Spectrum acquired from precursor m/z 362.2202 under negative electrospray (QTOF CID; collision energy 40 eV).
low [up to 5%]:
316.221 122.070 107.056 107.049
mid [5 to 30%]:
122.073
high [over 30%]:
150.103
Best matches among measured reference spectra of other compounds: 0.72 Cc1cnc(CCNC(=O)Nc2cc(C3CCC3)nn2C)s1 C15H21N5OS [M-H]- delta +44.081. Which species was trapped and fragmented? [M+HCOO]-. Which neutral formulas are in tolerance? C17H27N5O (+1.4 ppm), C14H28FN5O2 (-2.2 ppm), C16H32ClN3O (-4.4 ppm); 9 CHNOPSFCl formulas within 10 ppm. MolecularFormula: C17H27N5O. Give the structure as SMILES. Cn1nc(C2CCC2)cc1NC(=O)NC1CCN(C2CC2)CC1.
